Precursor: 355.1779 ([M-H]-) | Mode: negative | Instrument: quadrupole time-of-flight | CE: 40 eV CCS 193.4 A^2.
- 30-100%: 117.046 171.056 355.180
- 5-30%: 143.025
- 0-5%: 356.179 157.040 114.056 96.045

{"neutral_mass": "356.1848", "fragments": "171.056 C10H7N2O-; 143.025 C8H3N2O-; 117.046 C7H5N2-", "formula": "C19H24N4O3", "rdbe": "10", "smiles": "N#Cc1ccc(NC(=O)CCN2CCN(C(=O)C3CCCO3)CC2)cc1"}
